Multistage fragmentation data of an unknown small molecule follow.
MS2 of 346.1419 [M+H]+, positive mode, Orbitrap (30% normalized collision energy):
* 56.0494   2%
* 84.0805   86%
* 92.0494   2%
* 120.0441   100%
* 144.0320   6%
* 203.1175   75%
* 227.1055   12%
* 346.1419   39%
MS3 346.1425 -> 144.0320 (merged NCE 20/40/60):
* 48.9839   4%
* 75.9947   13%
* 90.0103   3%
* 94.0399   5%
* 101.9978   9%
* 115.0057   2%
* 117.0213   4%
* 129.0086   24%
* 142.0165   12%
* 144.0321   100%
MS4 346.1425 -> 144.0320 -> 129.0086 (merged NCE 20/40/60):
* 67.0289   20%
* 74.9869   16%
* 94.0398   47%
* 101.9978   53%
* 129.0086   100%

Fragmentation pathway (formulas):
C17H21ClN5O+ -(C12H14N2O)-> C5H7ClN3+ -(CH3)-> C4H4ClN3+
Molecular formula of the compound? C17H20ClN5O
Which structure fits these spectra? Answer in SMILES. CN(c1ncc(Cl)cn1)C1CCN(C(=O)Cc2cccnc2)CC1
